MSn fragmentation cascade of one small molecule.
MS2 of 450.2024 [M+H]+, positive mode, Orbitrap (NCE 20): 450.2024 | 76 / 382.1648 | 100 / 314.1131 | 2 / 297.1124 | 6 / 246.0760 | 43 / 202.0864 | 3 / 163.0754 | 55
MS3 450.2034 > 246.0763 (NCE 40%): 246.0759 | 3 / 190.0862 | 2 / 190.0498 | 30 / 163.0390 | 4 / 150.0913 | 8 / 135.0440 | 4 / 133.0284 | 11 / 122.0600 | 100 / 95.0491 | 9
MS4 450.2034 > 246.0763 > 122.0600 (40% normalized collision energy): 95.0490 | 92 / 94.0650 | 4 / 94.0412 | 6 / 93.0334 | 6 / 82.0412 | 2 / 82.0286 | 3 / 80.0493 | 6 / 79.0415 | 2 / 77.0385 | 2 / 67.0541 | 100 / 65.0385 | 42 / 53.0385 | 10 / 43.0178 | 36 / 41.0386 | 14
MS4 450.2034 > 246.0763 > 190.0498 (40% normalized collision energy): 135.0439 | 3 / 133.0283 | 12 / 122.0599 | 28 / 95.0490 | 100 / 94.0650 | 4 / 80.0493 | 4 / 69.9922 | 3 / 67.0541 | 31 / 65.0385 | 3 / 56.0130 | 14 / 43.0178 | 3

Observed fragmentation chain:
C25H28N3O5+ -(C12H16N2O)-> C13H12NO4+ -(C6H4O3)-> C7H8NO+
C25H28N3O5+ -(C12H16N2O)-> C13H12NO4+ -(C3H4O)-> C10H8NO3+
Identify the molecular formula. C25H27N3O5. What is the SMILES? C(CC)Oc1ccc(C(O)=C2C(=O)C(=O)N(CCCn3ccnc3)C2c2ccc(C)o2)cc1.
